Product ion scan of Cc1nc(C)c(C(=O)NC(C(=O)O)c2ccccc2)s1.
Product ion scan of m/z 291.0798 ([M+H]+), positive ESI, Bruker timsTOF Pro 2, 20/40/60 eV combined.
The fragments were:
70.995 / 16
106.066 / 27
112.022 / 11
114.037 / 23
140.017 / 44
157.044 / 15
245.075 / 62
291.080 / 100
CCS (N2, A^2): 170.4
